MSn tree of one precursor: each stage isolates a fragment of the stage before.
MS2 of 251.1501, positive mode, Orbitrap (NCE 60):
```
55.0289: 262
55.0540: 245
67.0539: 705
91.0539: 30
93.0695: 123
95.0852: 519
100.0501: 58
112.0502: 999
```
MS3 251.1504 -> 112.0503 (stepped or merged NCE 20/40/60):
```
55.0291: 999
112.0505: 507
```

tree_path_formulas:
C12H19N4O2+ -(C8H13NO)-> C4H6N3O+
{"adduct": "[M+H-H2O]+", "formula": "C12H20N4O3", "smiles": "C(NC(=O)Cn1ncn(C)c1=O)C1(O)CCCCC1"}
